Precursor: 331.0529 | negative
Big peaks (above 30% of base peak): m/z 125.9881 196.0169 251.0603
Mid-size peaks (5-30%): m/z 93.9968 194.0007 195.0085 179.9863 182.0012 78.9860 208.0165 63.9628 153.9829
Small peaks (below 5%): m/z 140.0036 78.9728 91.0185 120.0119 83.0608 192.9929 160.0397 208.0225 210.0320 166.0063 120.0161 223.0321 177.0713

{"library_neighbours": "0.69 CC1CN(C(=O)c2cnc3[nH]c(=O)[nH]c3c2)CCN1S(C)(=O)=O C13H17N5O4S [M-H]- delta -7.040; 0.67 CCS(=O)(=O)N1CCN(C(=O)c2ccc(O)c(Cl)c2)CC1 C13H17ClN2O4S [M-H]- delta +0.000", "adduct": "[M-H]-", "formula": "C13H17ClN2O4S", "rdbe": "6", "smiles": "CS(=O)(=O)N1CCCN(C(=O)c2ccc(O)c(Cl)c2)CC1", "name": "2-chloro-4-(4-methanesulfonyl-1,4-diazepane-1-carbonyl)phenol", "instrument": "Bruker timsTOF Pro 2", "collision_energy": "60 eV", "ccs": "175.5"}
